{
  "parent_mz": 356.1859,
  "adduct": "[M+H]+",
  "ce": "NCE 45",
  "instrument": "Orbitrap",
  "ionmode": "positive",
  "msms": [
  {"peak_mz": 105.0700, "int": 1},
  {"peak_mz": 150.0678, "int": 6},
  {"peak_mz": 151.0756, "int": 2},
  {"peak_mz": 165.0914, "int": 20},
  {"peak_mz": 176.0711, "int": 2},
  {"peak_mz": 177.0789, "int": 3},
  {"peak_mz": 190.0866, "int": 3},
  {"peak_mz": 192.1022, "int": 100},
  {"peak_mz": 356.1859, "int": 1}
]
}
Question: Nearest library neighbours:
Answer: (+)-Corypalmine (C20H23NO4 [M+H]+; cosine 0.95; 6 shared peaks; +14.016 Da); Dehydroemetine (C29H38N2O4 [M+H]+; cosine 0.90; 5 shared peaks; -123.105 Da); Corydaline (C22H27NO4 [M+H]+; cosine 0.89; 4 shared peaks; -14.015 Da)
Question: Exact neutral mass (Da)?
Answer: 355.1784
Question: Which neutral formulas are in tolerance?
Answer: C13H27ClFN5O3 (-0.1 ppm), C21H25NO4 (+0.7 ppm), C14H25N7O2S (-1.2 ppm), C15H31Cl2N3O2 (-2.0 ppm), C16H34ClNOS2 (+4.5 ppm); 21 CHNOPSFCl formulas within 5 ppm
Question: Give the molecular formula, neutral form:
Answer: C21H25NO4
Question: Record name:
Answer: Rotundine
Question: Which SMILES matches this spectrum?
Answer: COc1cc2c(cc1OC)C1Cc3ccc(OC)c(OC)c3CN1CC2
Question: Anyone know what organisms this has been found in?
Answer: Corydalis cava, Stephania venosa, among others
